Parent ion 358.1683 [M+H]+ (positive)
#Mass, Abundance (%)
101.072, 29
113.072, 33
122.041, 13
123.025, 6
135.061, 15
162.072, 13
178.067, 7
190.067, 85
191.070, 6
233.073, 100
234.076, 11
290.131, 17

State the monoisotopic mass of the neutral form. 357.1601
Formula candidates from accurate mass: C18H20FN5O2 (+2.6 ppm), C14H29Cl2N3O3 (+6.8 ppm), C11H25F2N7S2 (+8.2 ppm); 52 CHNOPSFCl formulas within 10 ppm
Proposed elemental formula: C18H20FN5O2
Main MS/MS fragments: 233.073 C12H10FN2O2+; 190.067 C11H9FNO+; 113.072 C5H9N2O+
Loss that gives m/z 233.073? C6H11N3
Key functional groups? urea, benzene ring, imidazole, aryl fluoride
Output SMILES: O=C(NCCCn1ccnc1)NCCc1coc(-c2ccc(F)cc2)n1
Which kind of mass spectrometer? Bruker timsTOF Pro 2
Energy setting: 40 eV
CCS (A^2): 179.7
